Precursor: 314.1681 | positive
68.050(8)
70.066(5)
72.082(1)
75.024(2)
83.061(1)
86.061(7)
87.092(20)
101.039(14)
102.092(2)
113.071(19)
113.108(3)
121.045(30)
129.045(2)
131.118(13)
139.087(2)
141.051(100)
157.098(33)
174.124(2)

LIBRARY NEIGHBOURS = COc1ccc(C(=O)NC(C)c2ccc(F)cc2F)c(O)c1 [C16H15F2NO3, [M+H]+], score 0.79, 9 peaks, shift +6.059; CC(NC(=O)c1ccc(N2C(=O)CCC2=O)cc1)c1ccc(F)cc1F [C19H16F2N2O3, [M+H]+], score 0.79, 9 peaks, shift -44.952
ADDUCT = [M+H]+
FORMULA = C15H21F2N3O2
FRAGMENTS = 157.098 C7H13N2O2+, 141.051 C8H7F2+, 131.118 C6H15N2O+, 121.045 C8H6F+, 113.071 C5H9N2O+, 101.039 C8H5+, 87.092 C4H11N2+, 68.050 C4H6N+
DIAGNOSTIC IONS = 70.066 = pyrrolinium (proline/pyrrolidine immonium)
SMILES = CC(NC(=O)N1CC(O)C(N(C)C)C1)c1ccc(F)cc1F
INSTRUMENT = Bruker timsTOF Pro 2
COLLISION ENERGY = 40 eV
CCS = 170.4
